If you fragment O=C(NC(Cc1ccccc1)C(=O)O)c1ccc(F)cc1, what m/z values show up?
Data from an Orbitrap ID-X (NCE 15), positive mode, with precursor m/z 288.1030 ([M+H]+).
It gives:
strong (>30%): 120.0805 [C8H10N+] 123.0239 [C7H4FO+] 242.0973 [C15H13FNO+]
medium (5-30%): 288.1028 [C16H15FNO3+]
weak (<5%): 270.0922 [C16H13FNO2+]
